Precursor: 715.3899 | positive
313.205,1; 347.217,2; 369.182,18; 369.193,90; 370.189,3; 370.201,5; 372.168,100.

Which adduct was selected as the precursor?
[2M+Na]+
If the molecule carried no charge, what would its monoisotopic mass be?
346.2005
Proposed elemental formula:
C18H26N4O3
Instrument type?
Bruker timsTOF Pro 2
CE:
40 eV
Collision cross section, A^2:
262.1
